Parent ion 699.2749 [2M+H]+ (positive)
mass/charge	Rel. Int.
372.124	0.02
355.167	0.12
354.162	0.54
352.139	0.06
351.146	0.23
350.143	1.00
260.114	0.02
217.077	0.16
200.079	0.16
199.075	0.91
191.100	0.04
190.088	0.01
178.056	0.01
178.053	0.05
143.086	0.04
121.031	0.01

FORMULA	C18H23NO4S
FRAGMENTS	350.143 C18H24NO4S+; 199.075 C13H11O2+; 178.053 C6H12NO3S+; 143.086 C11H11+
GROUPS	amide; sulfone; benzene ring; furan
NAME	5-(4-ethylphenyl)-N-(1-methanesulfonylpropan-2-yl)-N-methylfuran-2-carboxamide
SMILES	CCc1ccc(-c2ccc(C(=O)N(C)C(C)CS(C)(=O)=O)o2)cc1
INSTRUMENT	Bruker timsTOF Pro 2
COLLISION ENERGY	20/40/60 eV combined
CCS	260.1
